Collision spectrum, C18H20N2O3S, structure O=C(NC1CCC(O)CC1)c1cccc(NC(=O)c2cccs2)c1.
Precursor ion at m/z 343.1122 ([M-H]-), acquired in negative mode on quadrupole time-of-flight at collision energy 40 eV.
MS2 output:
strong (>30%): 82.9968 259.1096
medium (5-30%): 118.0305 140.0718 161.0360 241.0975 257.0928
weak (<5%): 112.0766
Ion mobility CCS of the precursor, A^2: 191.9
